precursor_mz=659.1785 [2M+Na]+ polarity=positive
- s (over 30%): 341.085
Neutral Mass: 318.0951
Formula: C15H15FN4OS
Precursor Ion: C30H30F2N8NaO2S2+
Rdbe: 10
Name: 4-fluoro-3-methyl-N-[3-(1H-1,2,3-triazol-1-yl)propyl]-1-benzothiophene-2-carboxamide
Smiles: Cc1c(C(=O)NCCCn2ccnn2)sc2cccc(F)c12
Instrument: Bruker timsTOF Pro 2
Collision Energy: 20 eV
Ccs: 231.3
